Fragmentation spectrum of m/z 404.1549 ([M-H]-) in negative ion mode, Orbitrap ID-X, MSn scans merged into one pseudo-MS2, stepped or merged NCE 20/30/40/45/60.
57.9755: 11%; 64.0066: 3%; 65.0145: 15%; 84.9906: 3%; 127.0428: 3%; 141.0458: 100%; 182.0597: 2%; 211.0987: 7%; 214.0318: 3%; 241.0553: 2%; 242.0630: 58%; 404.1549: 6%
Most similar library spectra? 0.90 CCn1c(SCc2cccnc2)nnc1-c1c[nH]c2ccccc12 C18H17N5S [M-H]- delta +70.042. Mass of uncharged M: 405.1623. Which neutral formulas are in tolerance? C22H23N5OS (-0.4 ppm), C13H29ClFN5O4S (+2.2 ppm), C18H26ClF2N3O3 (-2.2 ppm), C13H31N3O7S2 (+4.5 ppm), C16H34Cl2NO4P (+4.8 ppm); 60 CHNOPSFCl formulas within 5 ppm. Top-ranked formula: C22H23N5OS. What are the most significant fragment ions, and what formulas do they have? 214.0318 C10H6N4S-; 211.0987 C12H11N4-; 57.9755 CNS-. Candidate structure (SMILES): CCn1c(SCC(=O)NCCc2ccccc2)nnc1-c1c[nH]c2ccccc12.
